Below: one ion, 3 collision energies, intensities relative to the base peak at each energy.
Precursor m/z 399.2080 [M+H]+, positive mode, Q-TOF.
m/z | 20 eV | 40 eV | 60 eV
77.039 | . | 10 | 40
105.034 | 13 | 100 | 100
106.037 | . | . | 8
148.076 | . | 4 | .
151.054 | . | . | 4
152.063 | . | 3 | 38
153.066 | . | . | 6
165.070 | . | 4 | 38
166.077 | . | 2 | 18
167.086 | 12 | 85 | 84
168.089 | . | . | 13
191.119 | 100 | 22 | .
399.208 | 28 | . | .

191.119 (C11H15N2O+) rules the low-energy spectrum, and 105.034 (C7H5O+) rules the high-energy one.
- Which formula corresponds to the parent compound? C26H26N2O2
- What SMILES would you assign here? O=C(CC(c1ccccc1)c1ccccc1)N1CCN(C(=O)c2ccccc2)CC1
- Name: 1-(4-benzoylpiperazin-1-yl)-3,3-diphenylpropan-1-one
